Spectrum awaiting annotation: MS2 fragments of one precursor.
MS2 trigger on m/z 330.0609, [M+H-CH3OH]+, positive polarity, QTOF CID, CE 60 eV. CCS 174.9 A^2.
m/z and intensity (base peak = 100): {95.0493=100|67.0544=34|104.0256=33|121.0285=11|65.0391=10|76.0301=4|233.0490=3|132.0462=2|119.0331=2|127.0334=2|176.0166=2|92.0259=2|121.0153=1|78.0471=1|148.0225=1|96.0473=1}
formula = C15H17F2NO5S
groups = ester, amide, sulfone, methoxy, benzene ring
smiles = COC(=O)C1CCCC1NC(=O)c1ccc(S(=O)(=O)C(F)F)cc1
